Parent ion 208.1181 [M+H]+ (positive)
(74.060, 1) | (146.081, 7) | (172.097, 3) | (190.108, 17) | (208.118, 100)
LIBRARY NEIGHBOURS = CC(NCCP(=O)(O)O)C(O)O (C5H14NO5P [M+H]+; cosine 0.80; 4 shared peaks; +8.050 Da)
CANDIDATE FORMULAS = C8H17NO5 (+0.7 ppm), C9H21NS2 (-3.5 ppm)
FORMULA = C8H17NO5
FRAGMENTS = 190.108 C8H16NO4+; 146.081 C6H12NO3+
CLASS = Piperidines
NP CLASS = Alkaloids / Ornithine alkaloids / Pyrrolidine alkaloids
SMILES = C(O)CN1CC(O)C(O)C(O)C1CO
NAME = Miglitol
INSTRUMENT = Orbitrap ID-X
COLLISION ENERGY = 15% (normalized)
